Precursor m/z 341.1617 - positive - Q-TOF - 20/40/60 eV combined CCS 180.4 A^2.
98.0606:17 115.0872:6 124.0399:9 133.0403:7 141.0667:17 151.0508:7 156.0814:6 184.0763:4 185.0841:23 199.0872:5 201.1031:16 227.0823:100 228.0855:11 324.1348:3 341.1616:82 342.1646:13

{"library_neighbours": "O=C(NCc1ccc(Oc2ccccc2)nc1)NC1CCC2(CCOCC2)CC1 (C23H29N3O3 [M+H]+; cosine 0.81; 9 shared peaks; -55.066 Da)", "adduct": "[M+H]+", "formula": "C18H20N4O3", "groups": "amide, urea, benzene ring, pyridine, pyrrolidine", "smiles": "NC(=O)C1CCN(C(=O)NCc2ccnc(Oc3ccccc3)c2)C1"}
